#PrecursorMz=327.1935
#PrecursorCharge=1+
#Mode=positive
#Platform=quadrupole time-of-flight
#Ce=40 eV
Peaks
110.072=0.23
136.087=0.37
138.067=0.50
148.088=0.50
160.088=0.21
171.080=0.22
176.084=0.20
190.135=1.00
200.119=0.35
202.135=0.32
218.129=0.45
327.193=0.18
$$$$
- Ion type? [M+H]+
- Which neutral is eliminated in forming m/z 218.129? C5H7N3
- Formula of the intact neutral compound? C17H22N6O
- How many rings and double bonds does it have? 10
- Present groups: alcohol, aniline nitrogen, pyrrolidine, pyrimidine
- Assigned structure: OCc1ccnc(N2CC(c3nc(C4CC4)n[nH]3)C(C3CC3)C2)n1
